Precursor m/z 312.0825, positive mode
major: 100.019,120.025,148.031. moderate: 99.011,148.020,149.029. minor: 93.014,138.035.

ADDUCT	[M+H]+
FORMULA	C13H14FN3O3S
FRAGMENTS	148.020 C8H3FNO+; 138.035 C7H5FNO+; 120.025 C7H3FN+; 100.019 C7H2N+; 93.014 C6H2F+
GROUPS	amide; nitrile; sulfonamide; benzene ring; pyrrolidine; aryl fluoride
SMILES	c1(F)ccc(C(=O)N2CCC(S(=O)(=O)NC)C2)cc1C#N
INSTRUMENT	Bruker timsTOF Pro 2
COLLISION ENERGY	60 eV
CCS	170.6
